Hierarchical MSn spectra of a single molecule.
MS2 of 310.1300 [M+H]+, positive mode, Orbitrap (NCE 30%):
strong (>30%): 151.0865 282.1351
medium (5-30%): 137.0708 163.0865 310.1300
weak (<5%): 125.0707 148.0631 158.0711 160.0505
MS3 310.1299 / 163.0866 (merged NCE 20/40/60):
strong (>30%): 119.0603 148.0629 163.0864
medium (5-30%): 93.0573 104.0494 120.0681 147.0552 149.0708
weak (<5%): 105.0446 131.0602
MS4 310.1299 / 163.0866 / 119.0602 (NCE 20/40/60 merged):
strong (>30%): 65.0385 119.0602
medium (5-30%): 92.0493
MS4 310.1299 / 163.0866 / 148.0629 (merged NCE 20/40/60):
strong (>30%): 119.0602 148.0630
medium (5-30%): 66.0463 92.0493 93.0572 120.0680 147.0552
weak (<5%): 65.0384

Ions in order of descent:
C16H16N5O2+, minus C7H5N3O gives C9H11N2O+, minus C2H4O gives C7H7N2+
C16H16N5O2+, minus C7H5N3O gives C9H11N2O+, minus CH3 gives C8H8N2O+
Candidate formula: C16H15N5O2. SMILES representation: c1c(N2CCN(c3ccc(C#N)cn3)CC2=O)ccnc1OC.
